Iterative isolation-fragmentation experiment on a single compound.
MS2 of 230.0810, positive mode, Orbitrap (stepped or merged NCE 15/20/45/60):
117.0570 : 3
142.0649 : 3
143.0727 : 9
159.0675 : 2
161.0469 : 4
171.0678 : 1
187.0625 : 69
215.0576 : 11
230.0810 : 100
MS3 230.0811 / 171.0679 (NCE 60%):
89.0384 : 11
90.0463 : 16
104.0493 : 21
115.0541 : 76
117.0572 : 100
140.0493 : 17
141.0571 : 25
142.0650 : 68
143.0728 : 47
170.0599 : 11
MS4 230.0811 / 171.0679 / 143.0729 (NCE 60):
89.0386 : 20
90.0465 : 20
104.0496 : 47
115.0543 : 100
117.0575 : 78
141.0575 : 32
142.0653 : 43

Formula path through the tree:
C13H12NO3+, minus C2H3O2 gives C11H9NO+, minus CO gives C10H9N+
- Ionized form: [M+H]+
- What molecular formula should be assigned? C13H11NO3
- Write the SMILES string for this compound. COc1ccc(-c2cncc(C(=O)O)c2)cc1
